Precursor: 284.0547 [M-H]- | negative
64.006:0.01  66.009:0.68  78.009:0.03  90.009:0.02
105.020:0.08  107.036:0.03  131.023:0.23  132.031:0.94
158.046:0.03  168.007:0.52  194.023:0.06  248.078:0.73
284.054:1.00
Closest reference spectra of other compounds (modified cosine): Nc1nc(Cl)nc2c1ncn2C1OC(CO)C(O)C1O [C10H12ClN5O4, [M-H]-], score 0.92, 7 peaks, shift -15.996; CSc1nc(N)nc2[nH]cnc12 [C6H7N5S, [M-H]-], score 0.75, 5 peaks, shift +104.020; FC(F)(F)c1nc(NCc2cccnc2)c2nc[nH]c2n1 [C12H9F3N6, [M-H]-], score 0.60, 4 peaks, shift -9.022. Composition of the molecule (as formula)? C10H12ClN5O3. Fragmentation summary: 248.078 C10H10N5O3-, 194.023 C7H5ClN5-, 168.007 C5H3ClN5-, 132.031 C5H2N5-, 131.023 C5HN5-. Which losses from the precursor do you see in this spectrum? ClH (hydrogen chloride) to 248.078. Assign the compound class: Purine nucleosides / Purine 2-deoxyribonucleosides. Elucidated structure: Nc1nc(Cl)nc2c1ncn2C1CC(O)C(CO)O1. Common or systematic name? Cladribine. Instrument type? Orbitrap ID-X, MSn scans merged into one pseudo-MS2. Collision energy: merged NCE 20/30/40/60.
